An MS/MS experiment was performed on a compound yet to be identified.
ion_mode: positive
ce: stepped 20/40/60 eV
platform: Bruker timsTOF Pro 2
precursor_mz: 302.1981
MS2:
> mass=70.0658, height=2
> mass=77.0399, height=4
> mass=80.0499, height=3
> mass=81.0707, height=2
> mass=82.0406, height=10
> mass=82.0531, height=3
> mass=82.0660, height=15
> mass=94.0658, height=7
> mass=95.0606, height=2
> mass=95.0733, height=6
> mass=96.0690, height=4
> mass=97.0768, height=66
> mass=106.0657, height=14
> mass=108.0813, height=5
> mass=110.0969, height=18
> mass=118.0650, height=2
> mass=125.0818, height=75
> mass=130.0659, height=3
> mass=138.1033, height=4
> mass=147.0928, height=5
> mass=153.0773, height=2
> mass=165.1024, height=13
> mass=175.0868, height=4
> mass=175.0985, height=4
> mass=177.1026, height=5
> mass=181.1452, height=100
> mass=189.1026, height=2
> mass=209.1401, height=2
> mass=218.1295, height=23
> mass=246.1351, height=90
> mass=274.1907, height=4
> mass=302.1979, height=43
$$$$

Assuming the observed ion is [M+H]+, M is 302.1981 - 1.0073 = 301.1908 Da.
Formula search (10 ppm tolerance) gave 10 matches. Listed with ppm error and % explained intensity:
C16H23N5O +1.9 ppm, 100%
C13H24FN5O2 -1.9 ppm, 73%
C14H28N3O2P -3.6 ppm, 75%
C15H28ClN3O -4.2 ppm, 69%
C13H27N5OS -9.3 ppm, 72%
Best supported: C16H23N5O, mass error +1.9 ppm, RDBE 8.
Top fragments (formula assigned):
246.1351 C12H16N5O+, loss of butene (C4H8)
181.1452 C9H17N4+, loss of C7H7NO
177.1026 C10H13N2O+, loss of C6H11N3
165.1024 C9H13N2O+, loss of C7H11N3
125.0818 C5H9N4+, loss of C11H15NO
108.0813 C7H10N+, loss of C9H14N4O
106.0657 C7H8N+, loss of C9H16N4O
94.0658 C6H8N+, loss of C10H16N4O
82.0406 C3H4N3+, loss of C13H20N2O
Observed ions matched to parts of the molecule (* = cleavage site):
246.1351 *n1cc(CN(C)CC(=O)Nc2ccccc2)nn1
181.1452 *CN(C)Cc1cn(C(C)(C)C)nn1
177.1026 *CN(C)CC(=O)Nc1ccccc1
165.1024 *N(C)CC(=O)Nc1ccccc1
All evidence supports C16H23N5O with the connectivity C(=O)(CN(C)Cc1cn(C(C)(C)C)nn1)Nc1ccccc1.
